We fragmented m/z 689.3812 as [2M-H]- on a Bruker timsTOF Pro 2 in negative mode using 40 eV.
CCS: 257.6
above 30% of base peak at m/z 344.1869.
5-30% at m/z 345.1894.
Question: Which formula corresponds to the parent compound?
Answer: C20H27NO4
